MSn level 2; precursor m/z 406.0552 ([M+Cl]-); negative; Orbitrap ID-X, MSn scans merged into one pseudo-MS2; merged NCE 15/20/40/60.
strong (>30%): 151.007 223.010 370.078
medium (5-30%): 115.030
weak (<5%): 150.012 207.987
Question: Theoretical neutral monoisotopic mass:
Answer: 371.0859
Question: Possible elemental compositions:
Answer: C19H18ClN3OS (-0.3 ppm), C13H17ClF3N3O4 (-0.5 ppm), C8H14F5N5O6 (-1.7 ppm), C16H16ClF6N (-4.7 ppm); 64 CHNOPSFCl formulas within 5 ppm
Question: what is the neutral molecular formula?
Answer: C19H18ClN3OS
Question: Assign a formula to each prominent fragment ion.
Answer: 370.078 C19H17ClN3OS-, 223.010 C10H8ClN2S-
Question: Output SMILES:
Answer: O=C(Cc1csc(Nc2cccc(Cl)c2)n1)NCCc1ccccc1
